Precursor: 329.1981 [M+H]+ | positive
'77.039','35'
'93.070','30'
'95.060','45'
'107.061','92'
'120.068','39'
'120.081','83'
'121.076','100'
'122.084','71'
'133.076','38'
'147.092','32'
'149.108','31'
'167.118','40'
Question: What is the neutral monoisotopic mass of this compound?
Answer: 328.1899
Question: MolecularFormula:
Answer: C18H24N4O2
Question: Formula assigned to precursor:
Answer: C18H25N4O2+
Question: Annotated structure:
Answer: Cc1cc(C)c(CNC(=O)C2CCCOC2c2nccn2C)cn1
Question: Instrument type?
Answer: Bruker timsTOF Pro 2
Question: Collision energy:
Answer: 60 eV
Question: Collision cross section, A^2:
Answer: 176.7
